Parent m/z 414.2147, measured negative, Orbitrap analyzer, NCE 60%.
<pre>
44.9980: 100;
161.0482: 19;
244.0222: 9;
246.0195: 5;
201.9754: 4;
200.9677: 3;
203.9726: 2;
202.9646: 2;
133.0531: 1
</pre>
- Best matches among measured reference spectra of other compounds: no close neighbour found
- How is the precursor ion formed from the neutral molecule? [M+HCOO]-
- State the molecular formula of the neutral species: C20H27N5O2
- Class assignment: Organoheterocyclic compounds > Quinolines and derivatives > Quinolones and derivatives
- Canonical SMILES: O=C1CCc2cc(OCCCCc3nnnn3C3CCCCC3)ccc2N1
- Any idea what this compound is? cilostazol
